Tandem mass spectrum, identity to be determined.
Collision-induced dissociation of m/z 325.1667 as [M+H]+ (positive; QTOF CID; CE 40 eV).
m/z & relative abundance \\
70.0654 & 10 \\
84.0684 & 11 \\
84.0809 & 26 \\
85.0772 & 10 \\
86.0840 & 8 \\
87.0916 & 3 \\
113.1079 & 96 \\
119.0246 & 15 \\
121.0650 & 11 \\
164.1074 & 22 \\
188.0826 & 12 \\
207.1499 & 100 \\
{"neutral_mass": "324.1586", "formula": "C18H20N4O2", "smiles": "N#Cc1c[nH]c(C(=O)N2CCN(CCOc3ccccc3)CC2)c1"}
